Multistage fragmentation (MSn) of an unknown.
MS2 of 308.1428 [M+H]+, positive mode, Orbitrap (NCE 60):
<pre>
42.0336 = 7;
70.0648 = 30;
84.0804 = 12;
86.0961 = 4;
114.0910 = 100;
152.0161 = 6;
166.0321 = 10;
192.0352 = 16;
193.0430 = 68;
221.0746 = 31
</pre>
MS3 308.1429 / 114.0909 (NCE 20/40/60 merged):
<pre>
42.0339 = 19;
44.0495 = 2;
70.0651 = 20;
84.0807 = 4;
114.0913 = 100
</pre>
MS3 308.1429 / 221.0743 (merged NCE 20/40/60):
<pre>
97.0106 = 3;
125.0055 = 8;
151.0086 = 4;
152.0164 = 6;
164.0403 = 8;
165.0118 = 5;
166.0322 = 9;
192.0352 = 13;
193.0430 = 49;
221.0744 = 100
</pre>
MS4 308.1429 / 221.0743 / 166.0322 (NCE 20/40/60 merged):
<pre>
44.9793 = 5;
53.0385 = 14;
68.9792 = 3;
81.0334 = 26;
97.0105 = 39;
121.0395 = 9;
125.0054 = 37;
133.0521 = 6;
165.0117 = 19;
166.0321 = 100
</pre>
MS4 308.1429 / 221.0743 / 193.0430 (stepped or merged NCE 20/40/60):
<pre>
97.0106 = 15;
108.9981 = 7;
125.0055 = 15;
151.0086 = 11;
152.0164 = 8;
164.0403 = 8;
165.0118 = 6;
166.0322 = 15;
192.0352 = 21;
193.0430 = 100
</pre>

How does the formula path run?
C15H22N3O2S+, minus C9H10N2OS gives C6H12NO+
C15H22N3O2S+, minus C4H9NO gives C11H13N2OS+, minus C3H5N gives C8H8NOS+
C15H22N3O2S+, minus C4H9NO gives C11H13N2OS+, minus C2H4 gives C9H9N2OS+
1. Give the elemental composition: C15H21N3O2S
2. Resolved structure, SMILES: CCOc1ccc2nc(NCCN3CCOCC3)sc2c1
